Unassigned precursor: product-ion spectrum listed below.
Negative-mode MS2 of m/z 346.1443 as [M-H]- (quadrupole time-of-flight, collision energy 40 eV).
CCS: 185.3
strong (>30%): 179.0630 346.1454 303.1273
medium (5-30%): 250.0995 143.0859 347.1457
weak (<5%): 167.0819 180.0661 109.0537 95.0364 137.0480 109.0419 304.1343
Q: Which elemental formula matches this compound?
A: C17H22ClN5O
Q: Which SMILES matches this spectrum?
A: O=C(CCCc1nnn[nH]1)NCC1(c2cccc(Cl)c2)CCCC1
